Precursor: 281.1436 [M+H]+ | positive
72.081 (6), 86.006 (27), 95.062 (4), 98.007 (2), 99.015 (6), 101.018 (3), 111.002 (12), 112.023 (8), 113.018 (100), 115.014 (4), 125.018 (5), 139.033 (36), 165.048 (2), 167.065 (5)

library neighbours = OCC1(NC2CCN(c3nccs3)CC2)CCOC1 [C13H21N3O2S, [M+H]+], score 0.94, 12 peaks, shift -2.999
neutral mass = 280.1358
formula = C13H20N4OS
groups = urea, piperidine, thiazole
smiles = CN(C(=O)NC1CCN(c2nccs2)CC1)C1CC1
instrument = Bruker timsTOF Pro 2
collision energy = 60 eV
ccs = 164.2
